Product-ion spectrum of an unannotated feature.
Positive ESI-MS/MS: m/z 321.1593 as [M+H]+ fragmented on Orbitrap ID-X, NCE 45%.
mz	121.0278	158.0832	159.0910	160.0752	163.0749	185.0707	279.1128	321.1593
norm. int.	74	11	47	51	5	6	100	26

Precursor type [M+H]+; M(neutral) = 321.1593 - 1.0073 = 320.1520 Da.
Neutral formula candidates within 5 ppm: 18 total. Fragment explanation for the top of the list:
C10H18F2N8O2 -0.2 ppm, 83%
C20H20N2O2 -1.4 ppm, 100%
C17H21FN2O3 -5.0 ppm, 100%
Equal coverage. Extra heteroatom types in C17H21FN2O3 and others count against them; C20H20N2O2 stands (-1.4 ppm, RDBE 12).
Fragment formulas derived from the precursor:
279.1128 C17H15N2O2+, loss of propene (C3H6)
185.0707 C11H9N2O+, loss of C9H12O
163.0749 C10H11O2+, loss of C10H10N2
160.0752 C10H10NO+, loss of C10H11NO
159.0910 C10H11N2+, loss of C10H10O2
158.0832 C10H10N2+, loss of C10H11O2
121.0278 C7H5O2+, loss of C13H16N2
Annotated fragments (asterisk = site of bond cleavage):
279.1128 *Oc1ccc(C(=O)Nc2cccc3nc(C)ccc23)cc1
185.0707 *C(=O)Nc1cccc2nc(C)ccc12
163.0749 *C(=O)c1ccc(OC(C)C)cc1
159.0910 *Nc1cccc2nc(C)ccc12
The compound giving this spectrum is 4-isopropoxy-N-(2-methylquinolin-5-yl)benzamide, C20H20N2O2, SMILES Cc1ccc2c(NC(=O)c3ccc(OC(C)C)cc3)cccc2n1.
